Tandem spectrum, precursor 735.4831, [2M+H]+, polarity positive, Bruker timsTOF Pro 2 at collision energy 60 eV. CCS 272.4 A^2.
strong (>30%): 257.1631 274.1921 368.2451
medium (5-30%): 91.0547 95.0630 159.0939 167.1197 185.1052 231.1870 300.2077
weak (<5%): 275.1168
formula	C21H29N5O
fragments	368.2451 C21H30N5O+; 274.1921 C16H24N3O+; 257.1631 C16H21N2O+; 231.1870 C15H23N2+; 167.1197 C9H15N2O+
groups	tertiary amine; urea; benzene ring; piperidine; pyrrolidine; pyrazole
smiles	CC(NC(=O)N1CCC2(CCN(Cc3ccccc3)CC2)C1)c1cn[nH]c1
